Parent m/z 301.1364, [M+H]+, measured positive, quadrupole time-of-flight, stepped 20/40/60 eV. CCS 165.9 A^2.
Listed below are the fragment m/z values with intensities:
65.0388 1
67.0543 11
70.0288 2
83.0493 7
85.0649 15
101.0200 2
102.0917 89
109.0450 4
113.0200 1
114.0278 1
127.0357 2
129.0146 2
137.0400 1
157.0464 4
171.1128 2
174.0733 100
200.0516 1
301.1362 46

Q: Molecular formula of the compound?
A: C14H18F2N2O3
Q: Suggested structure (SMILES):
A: O=C(NCCOc1ccc(F)cc1F)NCC1CCOC1
Q: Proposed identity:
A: 1-[2-(2,4-difluorophenoxy)ethyl]-3-[(oxolan-3-yl)methyl]urea
